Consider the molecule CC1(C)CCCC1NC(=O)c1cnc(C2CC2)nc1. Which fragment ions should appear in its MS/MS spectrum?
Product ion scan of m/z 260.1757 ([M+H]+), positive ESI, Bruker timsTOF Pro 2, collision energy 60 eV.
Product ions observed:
strong (>30%): 121.0767 [C7H9N2+] 119.0609 [C7H7N2+] 94.0657 [C6H8N+] 70.0295 [C3H4NO+] 68.0500 [C4H6N+] 92.0502 [C6H6N+] 109.0892 [C7H11N+] 69.0452 93.0455 [C5H5N2+] 80.0505 [C5H6N+] 77.0392 [C6H5+] 93.0575 [C6H7N+]
medium (5-30%): 95.0864 [C7H11+] 79.0298 [C4H3N2+] 137.0714 164.0823 [C8H10N3O+] 81.0452 [C4H5N2+] 97.0404 108.0814 [C7H10N+] 78.0346 [C5H4N+]
CCS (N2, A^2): 172.9
